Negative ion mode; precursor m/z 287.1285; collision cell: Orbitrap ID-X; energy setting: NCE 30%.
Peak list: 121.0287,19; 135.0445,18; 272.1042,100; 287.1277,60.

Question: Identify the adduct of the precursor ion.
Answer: [M-H]-
Question: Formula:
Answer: C17H20O4
Question: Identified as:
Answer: (R)-3-(3-(3,4-DIMETHOXYPHENYL)-1-HYDROXYPROPYL)PHENOL
Question: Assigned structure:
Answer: COc1ccc(CCC(O)c2cccc(O)c2)cc1OC
